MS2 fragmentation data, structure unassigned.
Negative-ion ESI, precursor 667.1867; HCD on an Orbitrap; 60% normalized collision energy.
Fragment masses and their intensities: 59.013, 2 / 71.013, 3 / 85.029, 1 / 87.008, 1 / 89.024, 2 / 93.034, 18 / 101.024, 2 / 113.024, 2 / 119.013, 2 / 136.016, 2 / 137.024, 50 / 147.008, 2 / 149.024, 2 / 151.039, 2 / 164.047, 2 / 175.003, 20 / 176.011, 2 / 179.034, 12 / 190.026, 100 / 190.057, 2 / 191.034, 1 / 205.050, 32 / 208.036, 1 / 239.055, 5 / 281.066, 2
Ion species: [M-H]-. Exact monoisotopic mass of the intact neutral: 668.1952. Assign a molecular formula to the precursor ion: C30H35O17-. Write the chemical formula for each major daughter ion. 205.050 C11H9O4-, 190.026 C10H6O4-, 137.024 C7H5O3-. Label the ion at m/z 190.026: C10H6O4-. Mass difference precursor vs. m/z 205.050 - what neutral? C19H26O13. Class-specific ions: 179.034 = caffeate, 59.013 = acetate or sugar cross-ring ion. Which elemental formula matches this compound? C30H36O17. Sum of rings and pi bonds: 13. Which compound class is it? Cinnamic acids and derivatives. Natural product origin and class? Shikimates and Phenylpropanoids; Phenylpropanoids (C6-C3). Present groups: ester, phenol, alcohol, methoxy, glycoside, benzene ring. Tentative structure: COc1cc(C=CC(=O)OC2C(O)C(CO)OC2(CO)OC2OC(COC(=O)c3ccc(O)cc3)C(O)C(O)C2O)cc(OC)c1O. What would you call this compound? Tenuifoliside B. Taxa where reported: Polygala tenuifolia, Polygala sibirica, Polygala japonica.
